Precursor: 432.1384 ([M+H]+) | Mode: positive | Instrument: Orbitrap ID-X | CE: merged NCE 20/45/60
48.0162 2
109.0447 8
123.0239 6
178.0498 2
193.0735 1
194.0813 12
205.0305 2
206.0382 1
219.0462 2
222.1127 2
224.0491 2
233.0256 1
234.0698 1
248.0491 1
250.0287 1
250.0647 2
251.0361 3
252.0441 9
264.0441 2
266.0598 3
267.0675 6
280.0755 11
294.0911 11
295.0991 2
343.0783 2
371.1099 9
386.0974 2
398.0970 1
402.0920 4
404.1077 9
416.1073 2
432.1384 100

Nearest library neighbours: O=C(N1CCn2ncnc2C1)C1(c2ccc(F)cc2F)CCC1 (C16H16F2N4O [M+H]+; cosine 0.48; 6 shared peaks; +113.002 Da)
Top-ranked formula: C21H22FN3O4S
SMILES: CCn1c(SCC(=O)c2ccc(F)cc2)nnc1-c1cc(OC)c(OC)c(OC)c1
